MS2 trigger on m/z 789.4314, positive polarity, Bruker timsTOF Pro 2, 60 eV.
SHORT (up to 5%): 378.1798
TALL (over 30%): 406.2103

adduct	[2M+Na]+
formula	C22H29N3O3
fragments	406.2103 C22H29N3NaO3+, 378.1798 C20H25N3NaO3+
smiles	COc1ccc(CCCC(=O)N2CCC3CCC32c2nnc(C(C)C)o2)cc1
